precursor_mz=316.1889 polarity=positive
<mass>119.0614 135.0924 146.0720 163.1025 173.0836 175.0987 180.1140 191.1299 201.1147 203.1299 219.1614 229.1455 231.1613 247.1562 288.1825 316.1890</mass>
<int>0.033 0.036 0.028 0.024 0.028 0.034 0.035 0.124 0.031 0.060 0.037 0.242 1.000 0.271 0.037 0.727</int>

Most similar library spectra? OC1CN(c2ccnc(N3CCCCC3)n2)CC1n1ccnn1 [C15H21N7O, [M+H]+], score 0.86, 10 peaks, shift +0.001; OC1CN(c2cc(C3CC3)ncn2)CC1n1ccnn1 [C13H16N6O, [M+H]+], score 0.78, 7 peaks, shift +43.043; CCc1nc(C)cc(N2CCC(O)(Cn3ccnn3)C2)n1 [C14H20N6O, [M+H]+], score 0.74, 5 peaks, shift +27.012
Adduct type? [M+H]+
What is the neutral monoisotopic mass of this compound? 315.1808
Possible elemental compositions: C13H26N5O2P (-2.5 ppm), C15H21N7O (+2.7 ppm), C20H23F2N (+5.6 ppm), C17H30ClNS (+9.1 ppm); 22 CHNOPSFCl formulas within 10 ppm
Molecular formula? C15H21N7O
Which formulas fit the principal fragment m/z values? 247.1562 C13H19N4O+; 231.1613 C13H19N4+; 229.1455 C13H17N4+
Detected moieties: alcohol, piperidine, pyrrolidine, pyrimidine
What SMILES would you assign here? OC1CN(c2cc(N3CCCCC3)ncn2)CC1n1ccnn1
Instrument: Bruker timsTOF Pro 2
Which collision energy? stepped 20/40/60 eV
Collision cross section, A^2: 178.2
